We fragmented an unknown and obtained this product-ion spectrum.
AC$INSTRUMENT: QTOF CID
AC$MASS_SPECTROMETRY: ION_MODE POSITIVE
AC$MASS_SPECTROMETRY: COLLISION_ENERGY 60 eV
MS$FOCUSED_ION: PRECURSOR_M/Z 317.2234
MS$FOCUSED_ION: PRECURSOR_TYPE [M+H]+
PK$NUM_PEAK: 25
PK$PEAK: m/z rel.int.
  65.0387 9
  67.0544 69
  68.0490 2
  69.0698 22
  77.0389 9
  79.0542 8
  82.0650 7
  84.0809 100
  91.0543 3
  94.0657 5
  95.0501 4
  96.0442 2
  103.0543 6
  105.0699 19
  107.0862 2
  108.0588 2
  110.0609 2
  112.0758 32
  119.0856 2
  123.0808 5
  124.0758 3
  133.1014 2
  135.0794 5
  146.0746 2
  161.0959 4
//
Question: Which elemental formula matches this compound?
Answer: C19H28N2O2
Question: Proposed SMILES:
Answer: Cc1ccc(OC2CCN(C(=O)C3CCC(N)C3)CC2)cc1C
